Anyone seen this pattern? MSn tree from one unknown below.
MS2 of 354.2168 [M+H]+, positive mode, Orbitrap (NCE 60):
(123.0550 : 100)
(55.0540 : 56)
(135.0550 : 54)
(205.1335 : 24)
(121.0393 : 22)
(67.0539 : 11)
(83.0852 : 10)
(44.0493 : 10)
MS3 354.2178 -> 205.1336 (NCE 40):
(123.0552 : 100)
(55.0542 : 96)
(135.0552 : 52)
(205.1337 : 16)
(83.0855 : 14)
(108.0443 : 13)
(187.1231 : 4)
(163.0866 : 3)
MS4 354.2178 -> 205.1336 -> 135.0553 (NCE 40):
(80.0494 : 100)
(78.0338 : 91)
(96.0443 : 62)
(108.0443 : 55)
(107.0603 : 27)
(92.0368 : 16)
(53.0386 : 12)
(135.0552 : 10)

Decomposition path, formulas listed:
C21H28N3O2+ -(C9H11NO)-> C12H17N2O+ -(C5H10)-> C7H7N2O+
formula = C21H27N3O2
smiles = CCC(CC)(CO)CNc1ncccc1C(=O)N1CCc2ccccc21
